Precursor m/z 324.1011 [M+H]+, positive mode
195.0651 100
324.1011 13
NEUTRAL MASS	323.0940
FORMULA	C14H17N3O4S
SMILES	CCc1nnc(NC(=O)c2cc(OC)c(OC)cc2OC)s1
INSTRUMENT	Orbitrap ID-X
COLLISION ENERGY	20% (normalized)
